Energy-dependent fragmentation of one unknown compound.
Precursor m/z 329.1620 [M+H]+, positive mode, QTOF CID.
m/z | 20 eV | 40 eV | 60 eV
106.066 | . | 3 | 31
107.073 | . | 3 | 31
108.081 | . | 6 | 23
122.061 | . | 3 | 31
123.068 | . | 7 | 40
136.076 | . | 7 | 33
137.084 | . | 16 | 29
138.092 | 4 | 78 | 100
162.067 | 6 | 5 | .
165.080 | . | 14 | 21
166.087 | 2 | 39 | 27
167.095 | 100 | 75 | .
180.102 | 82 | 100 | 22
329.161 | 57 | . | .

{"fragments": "180.102 C10H14NO2+, 166.087 C9H12NO2+, 138.092 C8H12NO+, 136.076 C8H10NO+, 122.061 C7H8NO+, 108.081 C7H10N+, 107.073 C7H9N+, 106.066 C7H8N+", "formula": "C17H20N4O3", "smiles": "COc1cc(OC)cc(N(C)Cc2cc(-c3cnn(C)c3)no2)c1"}
